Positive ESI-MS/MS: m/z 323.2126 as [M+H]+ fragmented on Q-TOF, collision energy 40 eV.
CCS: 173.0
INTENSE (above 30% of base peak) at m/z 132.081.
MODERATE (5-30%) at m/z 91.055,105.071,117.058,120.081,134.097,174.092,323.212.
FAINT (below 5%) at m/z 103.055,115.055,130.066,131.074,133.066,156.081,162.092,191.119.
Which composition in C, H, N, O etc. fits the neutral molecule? C21H26N2O
Can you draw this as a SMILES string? C(CN1CCc2c(cccc2NC(C)=O)C1)C(C)c1ccccc1
